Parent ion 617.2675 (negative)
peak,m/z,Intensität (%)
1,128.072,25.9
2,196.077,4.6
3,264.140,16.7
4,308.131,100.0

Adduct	[2M-H]-
Formula	C16H20FNO4
Fragments	264.140 C15H19FNO2-, 128.072 C6H10NO2-
Smiles	COc1ccc(CCC(=O)N2CCCC(C(=O)O)C2)cc1F
Name	1-[3-(3-fluoro-4-methoxyphenyl)propanoyl]piperidine-3-carboxylic acid
Instrument	Bruker timsTOF Pro 2
Collision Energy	stepped 20/40/60 eV
Ccs	236.8
